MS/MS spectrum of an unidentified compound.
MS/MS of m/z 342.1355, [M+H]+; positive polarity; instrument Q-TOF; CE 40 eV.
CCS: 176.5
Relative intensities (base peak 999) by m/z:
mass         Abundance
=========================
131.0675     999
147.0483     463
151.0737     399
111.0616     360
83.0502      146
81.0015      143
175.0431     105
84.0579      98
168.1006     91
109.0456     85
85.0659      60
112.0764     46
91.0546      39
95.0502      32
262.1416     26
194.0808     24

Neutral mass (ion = [M+H]+): 342.1355 - 1.0073 = 341.1282 Da.
Elemental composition C14H22F3NO3S (+2.9 ppm, RDBE 3), picked from 55 formulas within 10 ppm.
Fragment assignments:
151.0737 C7H10F3+, loss of C7H13NO3S
147.0483 C6H11O2S+, loss of C8H12F3NO
131.0675 C7H9F2+, loss of C7H14FNO3S
83.0502 C5H7O+, loss of C9H16F3NO2S
81.0015 CH5O2S+, loss of C13H18F3NO
Correct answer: O=S(C)(=O)CC1(CC(=O)NC2CCC(C(F)(F)F)CC2)CC1 with formula C14H22F3NO3S
Stereochemistry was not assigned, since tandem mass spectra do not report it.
